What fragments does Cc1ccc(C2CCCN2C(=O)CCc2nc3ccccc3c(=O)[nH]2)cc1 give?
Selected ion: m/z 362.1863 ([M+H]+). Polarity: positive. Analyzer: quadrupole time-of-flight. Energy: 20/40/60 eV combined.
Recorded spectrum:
peaks = {
    105.0701: (6, "C8H9+"),
    132.0447: 7,
    145.1018: (28, "C11H13+"),
    162.1284: (48, "C11H16N+"),
    173.0717: (76, "C10H9N2O+"),
    201.0667: (100, "C11H9N2O2+"),
    362.1867: (21, "C22H24N3O2+")
}
Ion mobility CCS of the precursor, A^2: 191.4
